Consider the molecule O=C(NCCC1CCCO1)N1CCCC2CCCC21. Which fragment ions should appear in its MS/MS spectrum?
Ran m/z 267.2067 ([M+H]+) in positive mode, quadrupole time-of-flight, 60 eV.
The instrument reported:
mass | INTENSITY % | annotation
67.054 | 100 | C5H7+
96.081 | 91 | C6H10N+
79.054 | 67 | C6H7+
81.070 | 55 | C6H9+
124.113 | 44 | C8H14N+
110.096 | 44 | C7H12N+
109.101 | 32 | C8H13+
109.089 | 29 | C7H11N+
82.065 | 27 | C5H8N+
108.082 | 27 | C7H10N+
134.097 | 27 | C9H12N+
80.050 | 24 | C5H6N+
83.073 | 21 | C5H9N+
77.039 | 20 | C6H5+
152.108 | 19 | C9H14NO+
91.055 | 18 | C7H7+
65.039 | 18 | C5H5+
86.060 | 16 | C4H8NO+
81.057 | 16 | C5H7N+
106.066 | 15 | C7H8N+
